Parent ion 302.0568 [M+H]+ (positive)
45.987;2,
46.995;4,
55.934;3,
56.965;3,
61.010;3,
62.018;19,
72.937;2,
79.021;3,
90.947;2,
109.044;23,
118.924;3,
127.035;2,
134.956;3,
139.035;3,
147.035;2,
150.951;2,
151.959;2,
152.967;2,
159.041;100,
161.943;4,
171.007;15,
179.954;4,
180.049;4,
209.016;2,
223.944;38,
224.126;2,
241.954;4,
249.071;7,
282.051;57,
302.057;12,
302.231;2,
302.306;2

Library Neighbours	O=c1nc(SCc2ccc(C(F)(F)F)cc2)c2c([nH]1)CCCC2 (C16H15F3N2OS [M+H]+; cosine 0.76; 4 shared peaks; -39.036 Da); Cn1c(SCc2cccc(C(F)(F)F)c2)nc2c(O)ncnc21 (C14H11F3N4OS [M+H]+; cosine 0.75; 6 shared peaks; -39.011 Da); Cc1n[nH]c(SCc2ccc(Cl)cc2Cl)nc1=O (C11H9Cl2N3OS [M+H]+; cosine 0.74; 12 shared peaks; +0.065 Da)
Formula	C12H10F3N3OS
Neutral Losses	FH (hydrogen fluoride) to 282.051
Smiles	Cc1n[nH]c(SCc2cccc(C(F)(F)F)c2)nc1=O
Instrument	Orbitrap ID-X
Collision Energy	stepped or merged NCE 15/20/30/60
